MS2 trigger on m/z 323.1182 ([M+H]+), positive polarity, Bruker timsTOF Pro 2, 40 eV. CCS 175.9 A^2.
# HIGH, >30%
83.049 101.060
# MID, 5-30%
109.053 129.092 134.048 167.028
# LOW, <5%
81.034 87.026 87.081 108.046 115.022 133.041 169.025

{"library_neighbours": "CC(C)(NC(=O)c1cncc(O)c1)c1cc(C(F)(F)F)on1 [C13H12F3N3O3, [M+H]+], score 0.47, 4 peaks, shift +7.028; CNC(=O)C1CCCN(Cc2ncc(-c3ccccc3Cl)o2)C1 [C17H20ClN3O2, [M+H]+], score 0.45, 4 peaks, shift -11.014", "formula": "C14H18N4O3S", "precursor_ion": "C14H19N4O3S+", "fragments": "129.092 C7H13O2+, 101.060 C5H9O2+, 83.049 C5H7O+", "smiles": "c1(O)ccc(-n2nnnc2SC(C)CCC(=O)OCC)cc1"}
